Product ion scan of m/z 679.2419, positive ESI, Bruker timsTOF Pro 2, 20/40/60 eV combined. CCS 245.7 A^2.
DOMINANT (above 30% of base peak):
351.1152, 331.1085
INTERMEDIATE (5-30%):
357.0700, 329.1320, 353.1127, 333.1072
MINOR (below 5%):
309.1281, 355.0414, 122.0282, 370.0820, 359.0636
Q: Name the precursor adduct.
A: [2M+Na]+
Q: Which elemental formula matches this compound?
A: C15H21FN2O3S
Q: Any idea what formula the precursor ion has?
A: C30H42F2N4NaO6S2+
Q: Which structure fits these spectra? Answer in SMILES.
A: Cc1ccccc1C1(F)CCN(C(=O)CN(C)S(C)(=O)=O)C1
